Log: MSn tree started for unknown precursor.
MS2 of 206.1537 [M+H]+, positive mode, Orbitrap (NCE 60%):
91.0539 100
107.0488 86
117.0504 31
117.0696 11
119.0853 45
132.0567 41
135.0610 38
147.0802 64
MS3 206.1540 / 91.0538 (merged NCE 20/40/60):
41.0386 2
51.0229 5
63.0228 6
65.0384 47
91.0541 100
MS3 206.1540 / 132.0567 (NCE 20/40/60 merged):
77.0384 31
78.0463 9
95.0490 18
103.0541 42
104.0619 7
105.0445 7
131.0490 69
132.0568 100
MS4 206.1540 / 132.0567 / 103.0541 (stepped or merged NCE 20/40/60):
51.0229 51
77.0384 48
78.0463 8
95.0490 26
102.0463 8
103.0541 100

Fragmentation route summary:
C13H20NO+, minus C6H13NO gives C7H7+
C13H20NO+, minus C4H12N gives C9H8O+, minus CHO gives C8H7+
Formula	C13H19NO
Smiles	c1(O)cccc2c1CCC(NCCC)C2
